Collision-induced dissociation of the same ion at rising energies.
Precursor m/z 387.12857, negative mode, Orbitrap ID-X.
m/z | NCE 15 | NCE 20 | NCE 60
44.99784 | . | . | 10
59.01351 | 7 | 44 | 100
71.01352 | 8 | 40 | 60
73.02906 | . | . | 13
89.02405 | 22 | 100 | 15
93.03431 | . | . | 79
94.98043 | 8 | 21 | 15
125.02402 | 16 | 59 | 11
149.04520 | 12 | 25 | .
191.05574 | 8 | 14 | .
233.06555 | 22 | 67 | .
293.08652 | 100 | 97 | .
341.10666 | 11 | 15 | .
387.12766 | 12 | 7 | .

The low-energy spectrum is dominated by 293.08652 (C11H17O9-), the high-energy spectrum by 59.01351 (C2H3O2-).
ADDUCT	[M-H]-
FRAGMENTS	293.08652 C11H17O9-; 233.06555 C9H13O7-; 191.05574 C7H11O6-; 149.04520 C5H9O5-; 125.02402 C6H5O3-; 93.03431 C6H5O-; 89.02405 C3H5O3-; 73.02906 C3H5O2-
FORMULA	C17H24O10
CLASS	Organooxygen compounds / Carbohydrates and carbohydrate conjugates
SMILES	OCC1(O)COC(OCC2OC(Oc3ccccc3)C(O)C(O)C2O)C1O
